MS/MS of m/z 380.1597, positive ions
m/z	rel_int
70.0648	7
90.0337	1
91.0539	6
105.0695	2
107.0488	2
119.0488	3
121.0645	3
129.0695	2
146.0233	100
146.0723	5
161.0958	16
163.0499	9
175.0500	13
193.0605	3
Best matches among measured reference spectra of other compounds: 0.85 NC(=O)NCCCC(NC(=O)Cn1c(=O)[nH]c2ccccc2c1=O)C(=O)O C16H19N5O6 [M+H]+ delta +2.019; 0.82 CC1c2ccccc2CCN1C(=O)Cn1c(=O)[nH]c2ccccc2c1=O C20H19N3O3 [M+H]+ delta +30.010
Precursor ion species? [M+H]+
Candidate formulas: C11H19F2N9O4 (-1.0 ppm), C14H23F6N3S (+1.9 ppm), C21H21N3O4 (-2.1 ppm), C10H23F2N5O8 (+2.5 ppm); 43 CHNOPSFCl formulas within 5 ppm
Molecular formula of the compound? C21H21N3O4
Write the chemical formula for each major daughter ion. 175.0500 C9H7N2O2+; 163.0499 C8H7N2O2+; 161.0958 C11H13O+; 146.0233 C8H4NO2+; 121.0645 C8H9O+; 91.0539 C7H7+; 70.0648 C4H8N+
Diagnostic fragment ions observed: 91.0539 = benzyl/tropylium; 70.0648 = pyrrolinium (proline/pyrrolidine immonium)
Resolved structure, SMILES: COc1ccc(C2CCCN2C(=O)Cn2c(=O)[nH]c3ccccc3c2=O)cc1
Instrument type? Orbitrap ID-X
Which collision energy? NCE 60
